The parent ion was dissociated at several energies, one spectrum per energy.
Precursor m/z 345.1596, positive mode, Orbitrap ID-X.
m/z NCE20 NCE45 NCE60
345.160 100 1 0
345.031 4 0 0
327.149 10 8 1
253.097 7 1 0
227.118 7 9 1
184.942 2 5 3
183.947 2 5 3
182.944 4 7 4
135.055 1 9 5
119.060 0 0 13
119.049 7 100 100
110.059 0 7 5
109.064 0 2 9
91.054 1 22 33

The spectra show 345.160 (C22H21N2O2+) as the strongest signal at low energy, with 119.049 (C8H7O+) taking its place at high energy.
{"adduct": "[M+H]+", "fragments": "327.149 C22H19N2O+, 119.060 C7H7N2+, 119.049 C8H7O+, 91.054 C7H7+", "formula": "C22H20N2O2", "smiles": "Cc1ccc(NC(=O)c2cccc(NC(=O)Cc3ccccc3)c2)cc1"}
